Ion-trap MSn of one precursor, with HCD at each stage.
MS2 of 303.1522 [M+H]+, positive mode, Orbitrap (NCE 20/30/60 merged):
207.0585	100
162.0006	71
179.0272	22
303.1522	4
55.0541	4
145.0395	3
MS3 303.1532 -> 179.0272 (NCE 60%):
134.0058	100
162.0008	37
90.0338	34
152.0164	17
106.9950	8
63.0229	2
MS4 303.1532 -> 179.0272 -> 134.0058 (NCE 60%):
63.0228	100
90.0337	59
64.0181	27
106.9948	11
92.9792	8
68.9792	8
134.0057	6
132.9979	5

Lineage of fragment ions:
C17H23N2OS+ -(C9H16)-> C8H7N2OS+ -(CH3NO)-> C7H4NS+
Question: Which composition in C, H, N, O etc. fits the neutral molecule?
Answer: C17H22N2OS
Question: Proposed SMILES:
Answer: S(CC)c1nc2ccccc2c(=O)n1C1CCC(C)CC1
